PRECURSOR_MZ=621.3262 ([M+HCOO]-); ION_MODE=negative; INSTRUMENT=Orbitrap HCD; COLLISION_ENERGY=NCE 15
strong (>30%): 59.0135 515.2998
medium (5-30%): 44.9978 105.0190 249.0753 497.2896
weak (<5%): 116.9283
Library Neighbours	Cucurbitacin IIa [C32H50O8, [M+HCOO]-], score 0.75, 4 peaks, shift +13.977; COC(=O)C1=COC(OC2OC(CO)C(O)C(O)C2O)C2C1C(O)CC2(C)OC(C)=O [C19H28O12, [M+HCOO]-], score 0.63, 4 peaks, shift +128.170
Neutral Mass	576.3298
Candidate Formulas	C26H41FN10O4 (-2.8 ppm), C32H48O9 (-3.2 ppm), C25H48N6O7S (-4.4 ppm); 141 CHNOPSFCl formulas within 5 ppm
Formula	C32H48O9
Fragments	515.2998 C30H43O7-; 497.2896 C30H41O6-; 249.0753 C13H13O5-; 59.0135 C2H3O2-; 44.9978 CHO2-
Diagnostic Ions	59.0135 = acetate or sugar cross-ring ion
Np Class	Terpenoids > Steroids
Groups	ester, lactone, alcohol, methoxy, steroid-type tetracycle
Smiles	O1CC(C2C(OC(C)=O)CC3(O)C4CCC5CC(OC6CC(OC)C(O)C(C)O6)CCC5(C)C4CCC23C)=CC1=O
Main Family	Apocynaceae
